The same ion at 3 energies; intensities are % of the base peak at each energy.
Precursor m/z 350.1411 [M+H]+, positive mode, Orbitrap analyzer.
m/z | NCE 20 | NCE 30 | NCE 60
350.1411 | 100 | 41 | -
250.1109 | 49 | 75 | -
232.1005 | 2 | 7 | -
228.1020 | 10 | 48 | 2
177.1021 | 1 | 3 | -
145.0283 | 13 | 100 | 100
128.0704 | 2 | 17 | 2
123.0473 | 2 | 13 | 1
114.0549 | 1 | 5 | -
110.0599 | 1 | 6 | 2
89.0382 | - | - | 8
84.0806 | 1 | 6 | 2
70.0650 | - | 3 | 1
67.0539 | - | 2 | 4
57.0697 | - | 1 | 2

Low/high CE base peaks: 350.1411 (C18H24NO4S+) / 145.0283 (C9H5O2+).
Question: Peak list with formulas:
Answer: 228.1020 C14H14NO2+, 145.0283 C9H5O2+, 123.0473 C4H11O2S+
Question: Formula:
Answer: C18H23NO4S
Question: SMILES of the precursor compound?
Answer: CC(C)CS(=O)(=O)C1CCCN(C(=O)c2cc3ccccc3o2)C1
